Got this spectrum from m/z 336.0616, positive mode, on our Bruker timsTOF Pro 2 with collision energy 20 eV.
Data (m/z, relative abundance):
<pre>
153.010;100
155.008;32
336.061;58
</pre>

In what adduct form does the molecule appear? [M+H]+
Calc. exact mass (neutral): 335.0536
Formula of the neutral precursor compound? C14H13ClF3NO3
Top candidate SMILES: Cc1cc(C(=O)N2CC(C(=O)O)C(C(F)(F)F)C2)ccc1Cl
Record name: (3S,4S)-1-(4-chloro-3-methylbenzoyl)-4-(trifluoromethyl)pyrrolidine-3-carboxylic acid
